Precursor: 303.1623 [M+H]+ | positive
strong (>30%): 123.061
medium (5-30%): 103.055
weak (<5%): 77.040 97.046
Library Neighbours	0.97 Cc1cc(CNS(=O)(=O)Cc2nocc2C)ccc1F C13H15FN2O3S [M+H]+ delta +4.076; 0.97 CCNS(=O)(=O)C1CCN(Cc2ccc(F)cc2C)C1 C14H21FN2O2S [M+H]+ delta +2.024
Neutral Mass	302.1543
Candidate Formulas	C16H19FN4O (+2.4 ppm), C12H25ClF2N2O2 (-7.4 ppm), C10H24ClFN4O3 (+9.7 ppm); 23 CHNOPSFCl formulas within 10 ppm
Formula	C16H19FN4O
Rdbe	9
Smiles	Cc1cc(CN(C)C(=O)C2CCc3[nH]nnc3C2)ccc1F
Instrument	Bruker timsTOF Pro 2
Collision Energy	40 eV
Ccs	175.6
